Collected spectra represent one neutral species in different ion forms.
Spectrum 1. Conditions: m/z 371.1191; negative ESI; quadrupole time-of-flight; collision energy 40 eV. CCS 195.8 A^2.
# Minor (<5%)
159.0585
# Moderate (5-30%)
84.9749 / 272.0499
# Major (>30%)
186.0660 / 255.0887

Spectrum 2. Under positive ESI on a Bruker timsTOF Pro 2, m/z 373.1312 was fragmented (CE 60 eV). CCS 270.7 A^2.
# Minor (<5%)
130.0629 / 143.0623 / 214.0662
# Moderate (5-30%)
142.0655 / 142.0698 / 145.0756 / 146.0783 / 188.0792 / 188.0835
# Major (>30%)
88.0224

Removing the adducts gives 372.1264 from 371.1191 as [M-H]-, 372.1239 from 373.1312 as [M+H]+.
formula	C18H20N4O3S
fragments	from the [M+H]+ precursor, 145.0756 C9H9N2+; 143.0623 C6H11N2S+; 142.0698 C7H12NS+; 88.0224 C3H6NS+
smiles	CCCC(=O)N1CSCC1C(=O)Nc1ccc(Oc2ncccn2)cc1
